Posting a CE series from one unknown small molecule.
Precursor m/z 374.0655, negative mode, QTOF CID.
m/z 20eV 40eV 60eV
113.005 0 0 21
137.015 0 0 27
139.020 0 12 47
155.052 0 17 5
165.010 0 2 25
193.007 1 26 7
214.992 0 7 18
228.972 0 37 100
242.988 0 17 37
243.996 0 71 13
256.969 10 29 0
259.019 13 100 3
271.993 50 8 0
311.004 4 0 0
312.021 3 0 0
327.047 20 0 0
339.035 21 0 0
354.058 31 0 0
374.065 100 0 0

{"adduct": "[M-H]-", "fragments": "354.058 C14H16N3O4S2-; 339.035 C13H13N3O4S2-; 327.047 C13H15N2O4S2-; 155.052 C8H8FO2-; 139.020 C7H4FO2-", "formula": "C14H18FN3O4S2", "smiles": "O=S(=O)(Nc1nnc(CC(C)C)s1)c1cc(OC)c(OC)cc1F", "name": "2-fluoro-4,5-dimethoxy-N-[5-(2-methylpropyl)-1,3,4-thiadiazol-2-yl]benzene-1-sulfonamide"}
